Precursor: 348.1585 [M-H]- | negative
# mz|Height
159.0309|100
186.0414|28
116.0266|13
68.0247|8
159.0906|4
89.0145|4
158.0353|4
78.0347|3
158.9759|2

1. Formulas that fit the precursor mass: C11H25F2N3O7 (-0.8 ppm), C18H19N7O (+1.9 ppm), C16H24N5O2P (-2.8 ppm), C22H23NO3 (-5.8 ppm), C17H26F3NOS (-8.4 ppm); 50 CHNOPSFCl formulas within 10 ppm
2. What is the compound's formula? C18H19N7O
3. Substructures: urea, pyridine, piperidine
4. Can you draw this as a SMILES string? O=C(Nc1cccnc1-n1cncn1)N1CCC(c2ccncc2)CC1
5. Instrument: Bruker timsTOF Pro 2
6. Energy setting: 40 eV
7. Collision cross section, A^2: 186.8
